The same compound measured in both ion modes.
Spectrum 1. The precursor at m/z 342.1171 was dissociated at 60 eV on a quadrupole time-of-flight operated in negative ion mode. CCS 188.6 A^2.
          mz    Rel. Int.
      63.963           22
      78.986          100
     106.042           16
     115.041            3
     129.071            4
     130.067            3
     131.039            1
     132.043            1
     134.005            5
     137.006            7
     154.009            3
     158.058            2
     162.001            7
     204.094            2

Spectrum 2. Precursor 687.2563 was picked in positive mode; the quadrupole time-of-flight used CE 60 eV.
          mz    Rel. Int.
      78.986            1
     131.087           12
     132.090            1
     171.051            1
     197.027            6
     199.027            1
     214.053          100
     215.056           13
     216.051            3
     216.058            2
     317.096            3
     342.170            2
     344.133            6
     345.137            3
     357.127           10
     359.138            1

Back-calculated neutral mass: 343.1244 from 342.1171 as [M-H]-, 343.1245 from 687.2563 as [2M+H]+.
- Based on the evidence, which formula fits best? C19H21NO3S
- Label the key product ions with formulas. from the [2M+H]+ precursor, 344.133 C19H22NO3S+; 214.053 C9H12NO3S+; 197.027 C9H9O3S+; 131.087 C10H11+
- Structure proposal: Cc1ccc(C(=O)NC2(C)Cc3ccccc3C2)cc1S(C)(=O)=O
- Which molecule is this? 3-methanesulfonyl-4-methyl-N-(2-methyl-2,3-dihydro-1H-inden-2-yl)benzamide
